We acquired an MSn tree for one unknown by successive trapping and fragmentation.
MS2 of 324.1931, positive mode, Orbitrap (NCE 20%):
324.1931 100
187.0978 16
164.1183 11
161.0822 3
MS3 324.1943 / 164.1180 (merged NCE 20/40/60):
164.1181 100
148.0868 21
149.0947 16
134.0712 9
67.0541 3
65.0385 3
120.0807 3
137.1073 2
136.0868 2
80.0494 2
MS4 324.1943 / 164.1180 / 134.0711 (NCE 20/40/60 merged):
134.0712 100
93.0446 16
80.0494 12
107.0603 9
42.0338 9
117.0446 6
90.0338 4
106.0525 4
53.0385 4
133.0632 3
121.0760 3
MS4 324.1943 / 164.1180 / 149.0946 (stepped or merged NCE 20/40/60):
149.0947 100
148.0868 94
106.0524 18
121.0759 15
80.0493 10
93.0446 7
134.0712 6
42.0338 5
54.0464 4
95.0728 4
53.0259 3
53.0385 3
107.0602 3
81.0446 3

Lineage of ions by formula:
C17H22N7+, minus C8H8N4 gives C9H14N3+, minus C2H6 gives C7H8N3+
C17H22N7+, minus C8H8N4 gives C9H14N3+, minus CH3 gives C8H11N3+
- Precursor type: [M+H]+
- Proposed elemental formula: C17H21N7
- Structure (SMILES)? CCc1c(C)ncnc1N1CCN(c2nccn3nccc23)CC1
